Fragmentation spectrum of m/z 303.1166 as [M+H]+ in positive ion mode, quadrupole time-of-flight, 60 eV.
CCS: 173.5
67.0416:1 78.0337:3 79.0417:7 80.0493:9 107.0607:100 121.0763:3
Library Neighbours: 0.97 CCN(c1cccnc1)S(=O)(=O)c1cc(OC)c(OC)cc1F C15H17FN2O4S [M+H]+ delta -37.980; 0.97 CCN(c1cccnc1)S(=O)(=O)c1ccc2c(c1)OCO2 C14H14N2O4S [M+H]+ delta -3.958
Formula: C16H18N2O2S
Groups: sulfonamide; benzene ring; pyridine
Smiles: CCN(c1cccnc1)S(=O)(=O)c1ccc2c(c1)CCC2
Name: N-ethyl-N-(pyridin-3-yl)-2,3-dihydro-1H-indene-5-sulfonamide
